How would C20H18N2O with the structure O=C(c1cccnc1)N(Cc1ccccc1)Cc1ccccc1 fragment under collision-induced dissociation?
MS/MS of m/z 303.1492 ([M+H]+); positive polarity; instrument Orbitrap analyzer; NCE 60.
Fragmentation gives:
53.038:4 79.041:9 80.049:26 91.054:94 96.044:3 106.065:12 108.044:100 133.039:7
